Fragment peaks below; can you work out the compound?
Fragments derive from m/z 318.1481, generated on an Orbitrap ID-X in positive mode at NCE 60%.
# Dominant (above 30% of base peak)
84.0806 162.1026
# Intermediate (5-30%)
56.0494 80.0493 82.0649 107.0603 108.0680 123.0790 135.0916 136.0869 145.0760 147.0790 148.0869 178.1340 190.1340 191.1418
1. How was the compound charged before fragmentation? [M+H]+
2. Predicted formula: C16H20ClN5
3. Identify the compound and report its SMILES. Cc1cc(CNc2ccc(Cl)cn2)nc(N2CCCCC2)n1
